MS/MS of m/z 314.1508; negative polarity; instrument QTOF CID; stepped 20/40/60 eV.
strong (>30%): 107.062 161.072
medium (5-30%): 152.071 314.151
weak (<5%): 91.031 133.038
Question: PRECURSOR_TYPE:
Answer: [M-H]-
Question: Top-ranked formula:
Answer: C17H21N3O3
Question: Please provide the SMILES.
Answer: Cc1cccc(NC(=O)CCNC(=O)c2occc2C(C)C)n1
Question: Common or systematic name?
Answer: N-(6-methylpyridin-2-yl)-3-{[3-(propan-2-yl)furan-2-yl]formamido}propanamide
